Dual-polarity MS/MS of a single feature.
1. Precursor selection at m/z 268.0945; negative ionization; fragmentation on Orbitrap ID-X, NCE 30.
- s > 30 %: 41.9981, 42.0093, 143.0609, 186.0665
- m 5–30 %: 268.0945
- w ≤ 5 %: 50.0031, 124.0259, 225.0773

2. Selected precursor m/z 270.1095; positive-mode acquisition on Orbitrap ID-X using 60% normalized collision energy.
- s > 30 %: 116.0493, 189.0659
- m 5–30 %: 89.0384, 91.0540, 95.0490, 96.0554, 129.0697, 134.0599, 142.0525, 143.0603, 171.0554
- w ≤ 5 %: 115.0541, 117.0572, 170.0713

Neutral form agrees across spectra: 269.1018 from 268.0945 as [M-H]-; 269.1022 from 270.1095 as [M+H]+.
FORMULA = C12H11N7O
FRAGMENTS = from the [M-H]- precursor, 186.0665 C10H8N3O-, 143.0609 C9H7N2-, 41.9981 CNO-
SMILES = O=C(NCc1nn[nH]n1)c1ccn(-c2ccccc2)n1
